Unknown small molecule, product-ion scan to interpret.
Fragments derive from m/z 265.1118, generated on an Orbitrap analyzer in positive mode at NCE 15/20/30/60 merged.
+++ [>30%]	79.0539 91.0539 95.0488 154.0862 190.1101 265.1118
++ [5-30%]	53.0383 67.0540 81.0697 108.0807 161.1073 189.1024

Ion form [M+H]+; neutral M computed as 265.1118 - 1.0073 = 264.1045.
The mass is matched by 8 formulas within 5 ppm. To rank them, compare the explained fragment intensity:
C12H16N4OS +0.2 ppm, 82%
C10H18FN2O3P +2.3 ppm, 75%
C9H17FN4O2S -4.2 ppm, 75%
C9H14F2N4O3 +4.3 ppm, 75%
C11H18ClFN2O2 +1.7 ppm, 68%
We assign C12H16N4OS, which fits the MS/MS peaks best (+0.2 ppm; RDBE = 7).
My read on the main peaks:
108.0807 C7H10N+, loss of C5H7N3OS
53.0383 C4H5+, loss of C8H12N4OS
Possible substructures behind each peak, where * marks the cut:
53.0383 *CCCC*
Candidate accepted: CSCc1cn(Cc2noc3c2CCCC3)nn1, C12H16N4OS.
